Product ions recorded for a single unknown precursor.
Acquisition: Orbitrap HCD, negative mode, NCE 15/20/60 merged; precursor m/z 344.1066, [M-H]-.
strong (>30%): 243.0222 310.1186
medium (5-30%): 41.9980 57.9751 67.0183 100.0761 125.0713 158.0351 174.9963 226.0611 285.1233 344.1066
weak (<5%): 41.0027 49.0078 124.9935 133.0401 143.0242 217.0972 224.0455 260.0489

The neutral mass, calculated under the [M-H]- assumption, is 344.1066 + 1.0073 = 345.1139 Da.
formula_candidates=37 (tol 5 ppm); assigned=C17H19N3O3S; error=-2.4 ppm; rdbe=10
Taking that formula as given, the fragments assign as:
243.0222 C12H7N2O2S-, loss of C5H11NO
174.9963 C8H3N2OS-, loss of C9H15NO2
100.0761 C5H10NO-, loss of C12H8N2O2S
67.0183 C4H3O-, loss of C13H15N3O2S
57.9751 CNS-, loss of C16H18N2O3
Rough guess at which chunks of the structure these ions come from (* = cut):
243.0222 *C(=S)Nc1cccc(NC(=O)c2ccco2)c1
100.0761 *NC(=O)CCCC
67.0183 *c1ccco1
Formula C17H19N3O3S - structure CCCCC(=O)NC(=S)Nc1cccc(NC(=O)c2ccco2)c1.
